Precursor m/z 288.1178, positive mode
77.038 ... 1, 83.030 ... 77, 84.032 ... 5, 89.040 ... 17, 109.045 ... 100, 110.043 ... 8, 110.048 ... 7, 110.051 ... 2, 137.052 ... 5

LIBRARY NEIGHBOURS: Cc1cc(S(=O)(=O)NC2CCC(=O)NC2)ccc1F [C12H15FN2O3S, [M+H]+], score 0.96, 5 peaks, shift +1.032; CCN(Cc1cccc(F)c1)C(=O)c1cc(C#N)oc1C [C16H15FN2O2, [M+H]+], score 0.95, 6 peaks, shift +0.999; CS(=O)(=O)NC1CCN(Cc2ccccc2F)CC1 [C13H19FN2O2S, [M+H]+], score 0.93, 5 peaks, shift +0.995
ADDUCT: [M+NH4]+
FORMULA: C12H15FN2O2S
FRAGMENTS: 109.045 C7H6F+
SMILES: CCC(CC#N)NS(=O)(=O)c1c(C)cccc1F
NAME: N-(1-cyanobutan-2-yl)-2-fluoro-6-methylbenzene-1-sulfonamide
INSTRUMENT: Bruker timsTOF Pro 2
COLLISION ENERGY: 60 eV
CCS: 164.1
